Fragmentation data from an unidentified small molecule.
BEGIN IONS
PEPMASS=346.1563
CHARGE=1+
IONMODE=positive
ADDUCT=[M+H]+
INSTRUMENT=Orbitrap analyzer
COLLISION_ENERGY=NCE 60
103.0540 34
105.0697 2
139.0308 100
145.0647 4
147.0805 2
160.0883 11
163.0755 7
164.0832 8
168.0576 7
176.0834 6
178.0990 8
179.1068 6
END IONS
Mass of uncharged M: 345.1496. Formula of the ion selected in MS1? C20H25ClNO2+. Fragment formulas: 179.1068 C11H15O2+; 168.0576 C9H11ClN+; 163.0755 C10H11O2+; 145.0647 C10H9O+; 139.0308 C8H8Cl+; 103.0540 C8H7+. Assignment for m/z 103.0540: C8H7+. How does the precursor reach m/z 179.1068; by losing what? C9H10ClN. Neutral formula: C20H24ClNO2. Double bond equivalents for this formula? 9. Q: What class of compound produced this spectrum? Organoheterocyclic compounds > Tetrahydroisoquinolines. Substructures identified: methoxy, tertiary amine, benzene ring, aryl chloride. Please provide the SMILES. COc1cc2c(cc1OC)C(C)N(CCc1ccc(Cl)cc1)CC2.
